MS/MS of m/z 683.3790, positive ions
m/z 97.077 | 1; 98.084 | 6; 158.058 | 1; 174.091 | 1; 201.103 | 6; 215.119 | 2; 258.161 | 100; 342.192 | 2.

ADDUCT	[2M+H]+
FORMULA	C18H23N5O2
SMILES	Cc1nnc(CN2CCN(C3CCN(c4ccccc4)C3=O)CC2)o1
INSTRUMENT	Bruker timsTOF Pro 2
COLLISION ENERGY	60 eV
CCS	254.8
